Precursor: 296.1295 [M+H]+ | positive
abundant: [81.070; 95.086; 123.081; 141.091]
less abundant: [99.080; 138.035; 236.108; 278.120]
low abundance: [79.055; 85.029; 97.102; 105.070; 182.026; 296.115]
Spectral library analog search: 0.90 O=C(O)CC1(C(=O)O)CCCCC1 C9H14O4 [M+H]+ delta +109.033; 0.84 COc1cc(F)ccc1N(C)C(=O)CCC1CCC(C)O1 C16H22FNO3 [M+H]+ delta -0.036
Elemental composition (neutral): C15H18FNO4
SMILES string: CC1CCC(CCC(=O)Nc2ccc(C(=O)O)cc2F)O1
Instrument: Bruker timsTOF Pro 2
Energy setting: 20 eV
Collision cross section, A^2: 170.2
